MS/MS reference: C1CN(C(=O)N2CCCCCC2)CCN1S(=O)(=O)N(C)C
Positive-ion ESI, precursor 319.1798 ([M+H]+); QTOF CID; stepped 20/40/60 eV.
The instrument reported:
     Ion m/z        int %        label
    126.0920          100     C7H12NO+
    319.1807           13 C13H27N4O3S+
     98.0966           12      C6H12N+
     83.0857           12       C6H11+
    274.1227            9 C11H20N3O3S+
     81.0700            2        C6H9+
Ion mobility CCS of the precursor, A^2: 167.8
